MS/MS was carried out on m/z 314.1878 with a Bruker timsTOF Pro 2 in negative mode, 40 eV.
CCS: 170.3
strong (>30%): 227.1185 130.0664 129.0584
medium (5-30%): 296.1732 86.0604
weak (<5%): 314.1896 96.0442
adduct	[M-H]-
neutral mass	315.1947
precursor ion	C18H24N3O2-
fragments	227.1185 C14H15N2O-; 130.0664 C9H8N-; 129.0584 C9H7N-; 86.0604 C4H8NO-
formula	C18H25N3O2
rdbe	8
groups	amide; alcohol; tertiary amine; benzene ring; indole; piperidine
smiles	CN(C)C(=O)CC1(O)CCCN(Cc2cccc3[nH]ccc23)C1
name	2-{3-hydroxy-1-[(1H-indol-4-yl)methyl]piperidin-3-yl}-N,N-dimethylacetamide
